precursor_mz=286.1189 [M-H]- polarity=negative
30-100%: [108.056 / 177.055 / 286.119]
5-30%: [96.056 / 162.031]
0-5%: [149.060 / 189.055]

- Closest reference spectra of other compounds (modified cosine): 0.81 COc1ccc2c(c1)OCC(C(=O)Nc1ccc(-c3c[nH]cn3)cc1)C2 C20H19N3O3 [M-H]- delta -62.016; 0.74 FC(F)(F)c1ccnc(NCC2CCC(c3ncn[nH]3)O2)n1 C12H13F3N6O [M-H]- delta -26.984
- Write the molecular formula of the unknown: C15H17N3O3
- Deduced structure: COc1ccc2c(c1)CC(C(=O)Nc1cc(C)[nH]n1)CO2
- Instrument: Orbitrap ID-X
- Energy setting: NCE 20%
